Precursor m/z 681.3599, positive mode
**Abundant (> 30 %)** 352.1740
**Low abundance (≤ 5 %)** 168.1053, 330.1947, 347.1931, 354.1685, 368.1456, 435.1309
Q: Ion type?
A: [2M+Na]+
Q: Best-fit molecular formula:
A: C17H23N5O2
Q: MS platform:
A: Bruker timsTOF Pro 2
Q: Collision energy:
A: 20 eV
Q: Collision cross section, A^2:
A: 259.9
